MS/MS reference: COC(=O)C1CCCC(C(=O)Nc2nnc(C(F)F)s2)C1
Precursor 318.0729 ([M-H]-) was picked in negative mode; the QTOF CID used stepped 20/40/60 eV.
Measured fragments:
Ion m/z, I
318.0738, 100
298.0671, 9
209.0938, 87
177.0675, 8
